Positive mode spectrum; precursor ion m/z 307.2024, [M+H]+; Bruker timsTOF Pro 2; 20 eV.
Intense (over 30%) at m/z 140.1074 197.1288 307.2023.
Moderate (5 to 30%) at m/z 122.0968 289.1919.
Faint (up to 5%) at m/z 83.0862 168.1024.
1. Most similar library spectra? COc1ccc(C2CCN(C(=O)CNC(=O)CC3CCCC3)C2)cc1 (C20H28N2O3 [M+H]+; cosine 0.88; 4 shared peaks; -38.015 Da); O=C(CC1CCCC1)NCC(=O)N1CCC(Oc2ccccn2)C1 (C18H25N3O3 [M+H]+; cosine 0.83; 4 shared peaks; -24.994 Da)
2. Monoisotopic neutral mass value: 306.1943
3. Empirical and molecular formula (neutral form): C17H26N2O3
4. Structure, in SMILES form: OC1C2CC3CN(C(=O)CNC(=O)CC4CCCC4)C1C3C2
